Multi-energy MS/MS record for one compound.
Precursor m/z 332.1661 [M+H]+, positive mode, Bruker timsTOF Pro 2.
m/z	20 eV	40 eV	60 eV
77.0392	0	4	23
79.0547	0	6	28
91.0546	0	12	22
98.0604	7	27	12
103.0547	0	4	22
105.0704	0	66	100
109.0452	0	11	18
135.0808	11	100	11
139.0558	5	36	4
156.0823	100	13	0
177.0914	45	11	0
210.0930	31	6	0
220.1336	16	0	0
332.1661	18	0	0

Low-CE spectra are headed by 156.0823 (C8H11FNO+); high-CE spectra are headed by 105.0704 (C8H9+).
FRAGMENTS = 220.1336 C13H18NO2+, 210.0930 C11H13FNO2+, 177.0914 C11H13O2+, 156.0823 C8H11FNO+, 139.0558 C8H8FO+, 135.0808 C9H11O+, 109.0452 C7H6F+, 105.0704 C8H9+
FORMULA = C19H22FNO3
SMILES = Cc1ccc(C)c(OCCC(=O)NCCOc2ccccc2F)c1
